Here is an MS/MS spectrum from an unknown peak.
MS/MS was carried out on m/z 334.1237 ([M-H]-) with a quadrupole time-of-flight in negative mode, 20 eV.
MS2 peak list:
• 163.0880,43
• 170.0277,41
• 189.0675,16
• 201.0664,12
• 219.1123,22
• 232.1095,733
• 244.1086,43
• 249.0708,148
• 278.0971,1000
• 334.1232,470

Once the [M-H]- adduct is accounted for, M = 334.1237 + 1.0073 = 335.1310 Da.
Elemental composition C16H21N3O3S (+1.8 ppm, RDBE 8), picked from 59 formulas within 10 ppm.
So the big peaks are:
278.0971 C13H16N3O2S-, loss of C3H4O
249.0708 C12H13N2O2S-, loss of C4H7NO
244.1086 C13H14N3O2-, loss of C3H6OS
232.1095 C12H14N3O2-, loss of C4H6OS
170.0277 C7H8NO2S-, loss of C9H12N2O
163.0880 C9H11N2O-, loss of C7H9NO2S
Q: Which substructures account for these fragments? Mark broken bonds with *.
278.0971 *N1CSCC1C(=O)Nc1cc(NC(C)=O)ccc1C
170.0277 *C(=O)C1CSCN1C(=O)CC
163.0880 *Nc1cc(NC(C)=O)ccc1C
Top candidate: N-(5-acetamido-2-methylphenyl)-3-propanoyl-1,3-thiazolidine-4-carboxamide, C16H21N3O3S, SMILES CCC(=O)N1CSCC1C(=O)Nc1cc(NC(C)=O)ccc1C
Note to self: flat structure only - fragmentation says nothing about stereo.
